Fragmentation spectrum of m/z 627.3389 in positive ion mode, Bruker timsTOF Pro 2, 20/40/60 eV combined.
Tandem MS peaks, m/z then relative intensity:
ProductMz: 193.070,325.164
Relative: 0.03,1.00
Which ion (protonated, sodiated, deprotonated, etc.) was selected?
[2M+Na]+
Deduce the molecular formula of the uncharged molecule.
C16H22N4O2
Which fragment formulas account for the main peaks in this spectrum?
325.164 C16H22N4NaO2+
SMILES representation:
CN(C(=O)Cn1ncn(C)c1=O)C(C)c1cc(C)ccc1C
